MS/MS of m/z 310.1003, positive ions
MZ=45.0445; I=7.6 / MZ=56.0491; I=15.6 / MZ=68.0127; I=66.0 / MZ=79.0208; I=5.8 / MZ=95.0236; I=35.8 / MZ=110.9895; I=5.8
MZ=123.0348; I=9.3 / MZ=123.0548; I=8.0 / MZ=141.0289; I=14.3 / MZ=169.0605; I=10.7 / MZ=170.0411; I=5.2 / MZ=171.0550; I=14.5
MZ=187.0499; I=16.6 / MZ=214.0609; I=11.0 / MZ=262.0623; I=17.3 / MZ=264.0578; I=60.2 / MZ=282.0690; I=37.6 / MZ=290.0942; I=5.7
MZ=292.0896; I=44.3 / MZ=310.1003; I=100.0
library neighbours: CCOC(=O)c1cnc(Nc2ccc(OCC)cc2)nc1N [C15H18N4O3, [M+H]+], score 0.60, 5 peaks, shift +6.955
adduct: [M+H]+
neutral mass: 309.0925
formula: C14H13F2N3O3
fragments: 292.0896 C14H12F2N3O2+; 290.0942 C14H13FN3O3+; 282.0690 C12H10F2N3O3+; 264.0578 C12H8F2N3O2+; 262.0623 C12H9FN3O3+; 214.0609 C11H8N3O2+; 123.0548 C6H7N2O+; 95.0236 C4H3N2O+
smiles: CCOc1cc(C(=O)Nc2cccc(OC(F)F)c2)ncn1
instrument: Orbitrap ID-X
collision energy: merged NCE 20/30/60
